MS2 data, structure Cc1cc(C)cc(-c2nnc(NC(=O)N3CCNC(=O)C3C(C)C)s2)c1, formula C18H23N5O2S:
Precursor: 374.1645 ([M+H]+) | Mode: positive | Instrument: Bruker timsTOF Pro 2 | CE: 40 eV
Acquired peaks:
mz=234.051 int=7, mz=232.054 int=100 <C11H10N3OS+>, mz=206.075 int=14 <C10H12N3S+>, mz=141.103 int=55 <C7H13N2O+>, mz=132.082 int=8, mz=131.074 int=5, mz=115.124 int=29 <C6H15N2+>, mz=113.035 int=4 <C4H5N2O2+>, mz=98.097 int=13 <C6H12N+>, mz=87.056 int=10 <C3H7N2O+>, mz=72.081 int=13 <C4H10N+>, mz=70.030 int=4 <C3H4NO+>
CCS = 198.0
